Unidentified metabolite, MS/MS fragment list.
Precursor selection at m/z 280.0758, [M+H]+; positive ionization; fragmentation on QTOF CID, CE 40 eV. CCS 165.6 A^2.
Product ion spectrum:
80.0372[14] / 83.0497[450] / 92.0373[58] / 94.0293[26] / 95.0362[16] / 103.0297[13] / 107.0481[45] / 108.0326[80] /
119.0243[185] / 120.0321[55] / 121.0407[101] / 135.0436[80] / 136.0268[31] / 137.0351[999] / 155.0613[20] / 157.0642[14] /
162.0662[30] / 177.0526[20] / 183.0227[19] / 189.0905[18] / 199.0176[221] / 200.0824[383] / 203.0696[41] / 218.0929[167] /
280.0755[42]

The [M+H]+ assignment implies a neutral mass of 280.0758 - 1.0073 = 279.0685 Da.
Candidate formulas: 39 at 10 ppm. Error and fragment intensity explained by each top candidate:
C7H8F3N7O2 -2.3 ppm, 79%
C12H13N3O3S +2.7 ppm, 90%
C8H12F2N5O2P -4.1 ppm, 86%
C9H12ClF2N5O -4.7 ppm, 76%
C12H13N3O3S (+2.7 ppm, RDBE 8) gives the best fit to the product ions.
Peak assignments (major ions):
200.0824 C11H10N3O+, loss of CH4O2S
121.0407 C6H5N2O+, loss of C6H9NO2S
108.0326 C5H4N2O+, loss of C7H10NO2S
92.0373 C5H4N2+, loss of C7H10NO3S
Product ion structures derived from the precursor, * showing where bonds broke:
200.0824 *c1cc(-c2noc(C3CC3C)n2)ccn1
121.0407 *c1noc(C2CC2C)n1
108.0326 *c1noc(C2CC2*)n1
This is 2-methanesulfonyl-4-[5-(2-methylcyclopropyl)-1,2,4-oxadiazol-3-yl]pyridine (C12H13N3O3S): CC1CC1c1nc(-c2ccnc(S(C)(=O)=O)c2)no1
